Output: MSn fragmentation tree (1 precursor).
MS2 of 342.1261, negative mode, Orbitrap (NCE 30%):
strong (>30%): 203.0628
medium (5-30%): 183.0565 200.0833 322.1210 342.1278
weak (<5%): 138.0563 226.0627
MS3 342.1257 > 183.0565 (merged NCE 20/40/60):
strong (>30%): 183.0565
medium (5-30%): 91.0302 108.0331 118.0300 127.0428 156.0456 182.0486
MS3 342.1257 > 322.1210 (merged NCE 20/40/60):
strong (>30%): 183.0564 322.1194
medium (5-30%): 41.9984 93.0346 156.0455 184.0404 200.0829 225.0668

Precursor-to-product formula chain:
C18H17FN3O3- -(C7H10FNO2)-> C11H7N2O-
C18H17FN3O3- -(FH)-> C18H16N3O3-
adduct	[M-H]-
formula	C18H18FN3O3
smiles	O=C(CC1CCCC(=O)N1)Nc1ccc(Oc2ccccc2F)nc1
